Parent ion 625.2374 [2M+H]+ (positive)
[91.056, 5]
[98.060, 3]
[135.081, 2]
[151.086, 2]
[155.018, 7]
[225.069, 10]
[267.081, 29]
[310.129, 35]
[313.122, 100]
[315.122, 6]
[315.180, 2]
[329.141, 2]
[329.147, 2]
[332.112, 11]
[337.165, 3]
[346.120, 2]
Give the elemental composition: C14H20N2O4S
What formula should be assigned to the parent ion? C28H41N4O8S2+
RDBE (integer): 6
Predicted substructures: lactam, sulfonamide, benzene ring
Predicted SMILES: CCOCc1cccc(S(=O)(=O)NC2CC(=O)N(C)C2)c1
Best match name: 3-(ethoxymethyl)-N-(1-methyl-5-oxopyrrolidin-3-yl)benzene-1-sulfonamide
Which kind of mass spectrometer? Bruker timsTOF Pro 2
CE: stepped 20/40/60 eV
CCS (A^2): 237.4
